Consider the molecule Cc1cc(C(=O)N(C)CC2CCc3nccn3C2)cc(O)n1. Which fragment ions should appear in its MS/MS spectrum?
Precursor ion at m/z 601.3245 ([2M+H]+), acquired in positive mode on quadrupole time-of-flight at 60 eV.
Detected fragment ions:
LARGE (over 30%) at m/z 301.1659.
MEDIUM (5 to 30%) at m/z 135.0919.
SMALL (up to 5%) at m/z 84.0797, 135.0875, 136.0383.
Ion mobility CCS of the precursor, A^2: 239.7
